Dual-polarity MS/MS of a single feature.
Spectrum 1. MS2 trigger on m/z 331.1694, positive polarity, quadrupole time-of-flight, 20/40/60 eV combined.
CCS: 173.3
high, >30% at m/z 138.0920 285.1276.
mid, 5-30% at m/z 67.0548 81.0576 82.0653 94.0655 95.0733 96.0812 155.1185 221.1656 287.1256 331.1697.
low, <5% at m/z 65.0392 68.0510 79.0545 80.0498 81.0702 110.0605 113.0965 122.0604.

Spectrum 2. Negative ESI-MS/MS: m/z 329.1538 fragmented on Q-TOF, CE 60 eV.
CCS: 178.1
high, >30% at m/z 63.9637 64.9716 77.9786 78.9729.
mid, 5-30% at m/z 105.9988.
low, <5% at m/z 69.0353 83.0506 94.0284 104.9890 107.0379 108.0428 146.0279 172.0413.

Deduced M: 330.1621 from 331.1694 as [M+H]+; 330.1611 from 329.1538 as [M-H]-.
formula	C15H26N2O4S
fragments	from the [M-H]- precursor, 105.9988 C2H4NO2S-; 78.9729 HNO2S-; 77.9786 CH2O2S-; 64.9716 HO2S-; 63.9637 O2S-
smiles	Cc1onc(C)c1CC(C)NS(=O)(=O)CC1(OCC)CCC1
